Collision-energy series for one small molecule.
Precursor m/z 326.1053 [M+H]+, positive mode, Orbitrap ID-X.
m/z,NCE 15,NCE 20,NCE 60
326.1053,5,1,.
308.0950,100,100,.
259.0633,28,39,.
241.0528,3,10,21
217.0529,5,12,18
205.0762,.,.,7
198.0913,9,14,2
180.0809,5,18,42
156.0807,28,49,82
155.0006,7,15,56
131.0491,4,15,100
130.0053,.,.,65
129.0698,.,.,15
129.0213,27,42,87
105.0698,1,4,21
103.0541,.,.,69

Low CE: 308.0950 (C18H15ClN3+) most intense. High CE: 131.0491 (C9H7O+) most intense.
{"fragments": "308.0950 C18H15ClN3+, 259.0633 C14H12ClN2O+, 241.0528 C14H10ClN2+, 198.0913 C13H12NO+, 180.0809 C13H10N+, 156.0807 C11H10N+, 155.0006 C6H4ClN2O+, 131.0491 C9H7O+", "formula": "C18H16ClN3O", "smiles": "O=C(CC(c1ccccc1)n1cccc1)Nc1ccc(Cl)cn1"}
